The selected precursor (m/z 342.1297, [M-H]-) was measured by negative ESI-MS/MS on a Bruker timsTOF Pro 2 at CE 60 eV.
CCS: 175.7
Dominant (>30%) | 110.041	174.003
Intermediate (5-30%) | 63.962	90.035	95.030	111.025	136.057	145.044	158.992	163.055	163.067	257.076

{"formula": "C15H22FN3O3S", "smiles": "CC(C)NC(=O)N1CCCC(NS(=O)(=O)c2cccc(F)c2)C1"}
